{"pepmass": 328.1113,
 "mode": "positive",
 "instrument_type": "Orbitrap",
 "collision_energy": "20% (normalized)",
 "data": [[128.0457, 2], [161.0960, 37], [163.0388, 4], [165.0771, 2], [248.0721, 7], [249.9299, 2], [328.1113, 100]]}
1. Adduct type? [M+H]+
2. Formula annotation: C17H17N3O2S
3. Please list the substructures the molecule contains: amide; benzene ring; furan
4. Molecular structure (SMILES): CC(C)(C)c1ccc(C(=O)Nc2nnc(-c3ccco3)s2)cc1
